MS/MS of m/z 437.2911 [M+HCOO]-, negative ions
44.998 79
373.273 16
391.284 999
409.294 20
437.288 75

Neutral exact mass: 392.2927
Deduce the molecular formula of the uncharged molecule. C24H40O4
Elucidated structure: CC(CCC(=O)O)C1CCC2C3C(O)CC4CC(O)CCC4(C)C3CCC12C
Occurrence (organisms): Homo sapiens
Instrument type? Orbitrap ID-X
Which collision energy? NCE 15/20/60 merged
